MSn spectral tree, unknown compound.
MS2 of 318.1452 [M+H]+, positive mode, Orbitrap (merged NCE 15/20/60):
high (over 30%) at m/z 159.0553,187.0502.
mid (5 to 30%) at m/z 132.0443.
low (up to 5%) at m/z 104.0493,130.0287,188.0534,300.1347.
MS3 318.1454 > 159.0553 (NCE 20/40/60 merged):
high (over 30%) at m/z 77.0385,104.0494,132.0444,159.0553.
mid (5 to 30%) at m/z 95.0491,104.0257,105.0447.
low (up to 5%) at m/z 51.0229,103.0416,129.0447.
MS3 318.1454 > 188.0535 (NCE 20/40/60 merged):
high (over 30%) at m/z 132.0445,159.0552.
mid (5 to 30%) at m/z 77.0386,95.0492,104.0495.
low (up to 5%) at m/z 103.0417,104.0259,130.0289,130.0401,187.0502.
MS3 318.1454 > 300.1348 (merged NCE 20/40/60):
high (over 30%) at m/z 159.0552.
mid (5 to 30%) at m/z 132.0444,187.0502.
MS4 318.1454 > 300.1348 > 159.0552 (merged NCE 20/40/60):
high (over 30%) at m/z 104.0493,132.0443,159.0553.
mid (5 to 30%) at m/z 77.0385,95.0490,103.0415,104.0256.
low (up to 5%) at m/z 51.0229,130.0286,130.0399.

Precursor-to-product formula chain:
C16H20N3O4+ -(C7H13NO3)-> C9H7N2O+
C16H20N3O4+ -(H2O)-> C16H18N3O3+ -(C7H11NO2)-> C9H7N2O+
formula	C16H19N3O4
smiles	c12ccccc1cnn(CC(=O)NC(CC(C)C)C(=O)O)c2=O
